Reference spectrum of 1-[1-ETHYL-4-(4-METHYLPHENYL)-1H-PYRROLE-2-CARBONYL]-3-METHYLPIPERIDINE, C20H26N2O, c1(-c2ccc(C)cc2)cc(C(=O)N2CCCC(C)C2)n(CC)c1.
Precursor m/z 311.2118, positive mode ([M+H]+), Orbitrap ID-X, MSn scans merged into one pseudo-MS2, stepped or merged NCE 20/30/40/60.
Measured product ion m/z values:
m/z (Th) | I
41.0386 | 42
55.0541 | 999
83.0853 | 272
84.0805 | 89
98.0963 | 195
126.0910 | 891
128.0619 | 102
129.0697 | 182
141.0698 | 47
142.0776 | 54
156.0806 | 103
168.0808 | 57
169.0886 | 89
184.1120 | 86
212.1070 | 754
311.2121 | 179
